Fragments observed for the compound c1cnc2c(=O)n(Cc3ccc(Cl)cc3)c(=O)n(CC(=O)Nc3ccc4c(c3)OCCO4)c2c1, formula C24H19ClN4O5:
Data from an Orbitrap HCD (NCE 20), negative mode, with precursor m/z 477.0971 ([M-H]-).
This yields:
Mass,Abund (%)
477.0960,24
327.0405,8
326.0782,2
326.0325,59
310.0818,4
300.0533,100
286.0375,20
133.0404,2
44.9976,9
